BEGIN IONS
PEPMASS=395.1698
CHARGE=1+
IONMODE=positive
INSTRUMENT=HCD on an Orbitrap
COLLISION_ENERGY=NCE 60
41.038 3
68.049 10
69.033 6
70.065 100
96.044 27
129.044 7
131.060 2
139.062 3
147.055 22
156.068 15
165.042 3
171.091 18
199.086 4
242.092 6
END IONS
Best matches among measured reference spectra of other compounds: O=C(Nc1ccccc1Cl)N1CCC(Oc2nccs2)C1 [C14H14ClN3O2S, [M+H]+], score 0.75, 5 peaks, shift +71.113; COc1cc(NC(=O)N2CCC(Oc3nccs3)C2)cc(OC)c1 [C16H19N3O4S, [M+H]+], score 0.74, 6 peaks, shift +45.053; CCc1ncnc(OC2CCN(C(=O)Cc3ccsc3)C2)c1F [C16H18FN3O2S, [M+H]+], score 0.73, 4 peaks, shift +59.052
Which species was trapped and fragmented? [M+H]+
Formulas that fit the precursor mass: C16H30F4O2S2 (+0.5 ppm), C14H27FN6O2S2 (+1.1 ppm), C19H21F3N4O2 (+2.2 ppm), C21H22N4O4 (-4.0 ppm), C20H30Cl2F2O (-4.2 ppm); 61 CHNOPSFCl formulas within 5 ppm
Deduce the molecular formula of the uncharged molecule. C21H22N4O4
Major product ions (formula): 171.091 C11H11N2+, 156.068 C10H8N2+, 147.055 C8H7N2O+, 129.044 C8H5N2+, 96.044 C5H6NO+, 70.065 C4H8N+, 69.033 C4H5O+, 68.049 C4H6N+
Which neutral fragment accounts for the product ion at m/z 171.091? C10H12N2O4
Diagnostic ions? 70.065 = pyrrolinium (proline/pyrrolidine immonium)
What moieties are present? methoxy; urea; benzene ring; pyrrolidine
Which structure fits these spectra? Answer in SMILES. O(c1cnc2ccccc2n1)C1CCN(C(=O)Nc2cccc(OC)c2OC)C1
